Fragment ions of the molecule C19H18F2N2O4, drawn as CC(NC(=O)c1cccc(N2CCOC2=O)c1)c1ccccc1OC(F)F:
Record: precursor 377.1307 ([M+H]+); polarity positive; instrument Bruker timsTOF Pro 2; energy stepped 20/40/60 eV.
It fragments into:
High [30-100%]: m/z 190.050 [C10H8NO3+]	171.062 [C9H9F2O+]	148.076	131.050 [C9H7O+]	103.055 [C8H7+]
Mid [5-30%]: m/z 207.077 [C10H11N2O3+]	121.065 [C8H9O+]	77.039
Ion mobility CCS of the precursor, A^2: 186.2
